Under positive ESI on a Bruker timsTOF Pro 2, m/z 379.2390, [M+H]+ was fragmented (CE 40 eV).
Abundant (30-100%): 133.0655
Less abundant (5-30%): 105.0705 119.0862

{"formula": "C24H30N2O2", "smiles": "Cc1cc(C)cc(C(=O)N2CCCC(C(=O)NCCc3ccccc3C)C2)c1"}
